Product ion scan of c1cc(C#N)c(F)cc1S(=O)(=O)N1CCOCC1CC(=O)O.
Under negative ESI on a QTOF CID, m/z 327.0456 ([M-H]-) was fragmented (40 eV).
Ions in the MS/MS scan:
**major** 120.0249 [C7H3FN-] / 134.0403 / 135.0361 / 136.0198 / 141.0454 / 183.9876 [C7H3FNO2S-] / 283.0562 [C12H12FN2O3S-]
**moderate** 159.0367 / 161.0529 / 164.0393 [C5H10NO3S-] / 169.0763 / 175.0683 / 219.0933
**minor** 64.9712 [HO2S-] / 100.0202 / 241.0072
